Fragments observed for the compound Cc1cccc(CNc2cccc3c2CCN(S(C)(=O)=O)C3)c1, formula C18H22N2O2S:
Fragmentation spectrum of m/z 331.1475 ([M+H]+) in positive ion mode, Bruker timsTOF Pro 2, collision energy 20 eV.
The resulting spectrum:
105.071:100[C8H9+] 145.077:4[C9H9N2+] 225.071:32 236.145:42[C17H18N+] 239.086:12[C11H15N2O2S+] 252.163:2[C17H20N2+] 331.149:26[C18H23N2O2S+]
